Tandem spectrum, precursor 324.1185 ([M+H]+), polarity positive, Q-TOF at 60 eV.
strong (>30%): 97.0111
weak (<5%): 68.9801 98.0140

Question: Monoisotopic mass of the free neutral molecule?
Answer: 323.1104
Question: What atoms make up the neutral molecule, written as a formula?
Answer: C15H18FN3O2S
Question: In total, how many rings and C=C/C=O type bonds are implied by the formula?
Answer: 8
Question: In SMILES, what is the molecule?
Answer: O=C(Cc1ccon1)NCC1CC(F)CN1Cc1cccs1
